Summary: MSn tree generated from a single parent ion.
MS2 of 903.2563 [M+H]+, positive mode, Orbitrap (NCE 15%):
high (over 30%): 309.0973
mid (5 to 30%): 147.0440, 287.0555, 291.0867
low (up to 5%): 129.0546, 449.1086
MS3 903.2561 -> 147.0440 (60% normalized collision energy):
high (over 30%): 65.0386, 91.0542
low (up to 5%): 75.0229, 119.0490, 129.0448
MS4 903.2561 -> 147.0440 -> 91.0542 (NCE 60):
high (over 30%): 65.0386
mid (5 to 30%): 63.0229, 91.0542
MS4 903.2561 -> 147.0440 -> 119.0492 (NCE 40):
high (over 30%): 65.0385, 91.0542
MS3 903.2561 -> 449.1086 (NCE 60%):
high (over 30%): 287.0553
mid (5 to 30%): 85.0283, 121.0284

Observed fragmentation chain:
C42H47O22+ -(C33H40O20)-> C9H7O2+ -(C2O2)-> C7H7+
C42H47O22+ -(C33H40O20)-> C9H7O2+ -(CO)-> C8H7O+
Q: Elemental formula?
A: C42H46O22
Q: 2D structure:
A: OCC1OC(Oc2c(-c3ccc(O)cc3)oc3cc(OC4OC(CO)C(O)C(O)C4OC(=O)C=Cc4ccc(O)cc4)cc(O)c3c2=O)C(OC2OC(C)C(O)C(O)C2O)C(O)C1O
Q: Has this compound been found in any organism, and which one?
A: Allium ursinum
